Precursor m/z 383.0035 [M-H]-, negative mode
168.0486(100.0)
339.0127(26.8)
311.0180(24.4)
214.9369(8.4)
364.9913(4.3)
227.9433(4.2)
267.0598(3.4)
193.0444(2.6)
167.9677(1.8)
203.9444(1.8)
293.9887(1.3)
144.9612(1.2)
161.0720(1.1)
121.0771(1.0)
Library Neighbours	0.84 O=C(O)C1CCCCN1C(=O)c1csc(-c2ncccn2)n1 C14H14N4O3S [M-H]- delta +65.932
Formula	C16H14Cl2N2O3S
Fragments	364.9913 C16H11Cl2N2O2S-, 339.0127 C15H13Cl2N2OS-, 311.0180 C14H13Cl2N2S-
Groups	carboxylic acid; amide; benzene ring; piperidine; thiazole; aryl chloride
Smiles	O=C(O)C1CCCCN1C(=O)c1csc(-c2ccc(Cl)c(Cl)c2)n1
Instrument	Bruker timsTOF Pro 2
Collision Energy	40 eV
Ccs	193.7
